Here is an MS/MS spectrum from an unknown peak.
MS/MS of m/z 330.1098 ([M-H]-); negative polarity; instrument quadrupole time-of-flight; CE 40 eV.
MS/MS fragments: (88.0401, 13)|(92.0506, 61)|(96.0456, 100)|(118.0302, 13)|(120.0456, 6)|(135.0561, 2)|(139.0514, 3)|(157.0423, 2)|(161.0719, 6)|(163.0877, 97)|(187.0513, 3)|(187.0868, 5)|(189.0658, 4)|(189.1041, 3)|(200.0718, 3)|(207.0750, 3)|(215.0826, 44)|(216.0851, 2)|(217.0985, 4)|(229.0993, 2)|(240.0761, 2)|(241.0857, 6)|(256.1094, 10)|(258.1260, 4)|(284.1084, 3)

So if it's [M-H]-, the molecule itself is 330.1098 + 1.0073 = 331.1171 Da.
Filtering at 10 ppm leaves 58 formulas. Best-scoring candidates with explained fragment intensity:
C16H17N3O5 +0.8 ppm, 99%
C10H18N7O4P +3.9 ppm, 99%
C14H14FN7O2 -6.7 ppm, 99%
Fragment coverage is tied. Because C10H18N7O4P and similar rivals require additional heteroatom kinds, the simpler C16H17N3O5 is chosen (+0.8 ppm; RDBE 10).
Reading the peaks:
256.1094 C14H14N3O2-, loss of C2H2O3
215.0826 C12H11N2O2-, loss of C4H5NO3
163.0877 C9H11N2O-, loss of C7H5NO4
118.0302 C7H4NO-, loss of C9H12N2O4
96.0456 C5H6NO-, loss of C11H10N2O4
92.0506 C6H6N-, loss of C10H10N2O5
88.0401 C3H6NO2-, loss of C13H10N2O3
These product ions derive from O=C(NC(C)C(=O)O)c1ccc(NC(=O)c2ncoc2CC)cc1, molecular formula C16H17N3O5.
